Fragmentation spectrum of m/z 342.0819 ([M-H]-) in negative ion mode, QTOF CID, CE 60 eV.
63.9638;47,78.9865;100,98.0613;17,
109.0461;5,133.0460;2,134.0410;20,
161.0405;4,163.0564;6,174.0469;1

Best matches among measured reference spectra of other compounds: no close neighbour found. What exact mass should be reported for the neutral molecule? 343.0890. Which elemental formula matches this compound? C15H18FNO5S. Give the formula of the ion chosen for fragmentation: C15H17FNO5S-. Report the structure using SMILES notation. CS(=O)(=O)Cc1ccc(F)cc1CNC(=O)C1(C(=O)O)CCC1. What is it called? 1-({[5-fluoro-2-(methanesulfonylmethyl)phenyl]methyl}carbamoyl)cyclobutane-1-carboxylic acid.
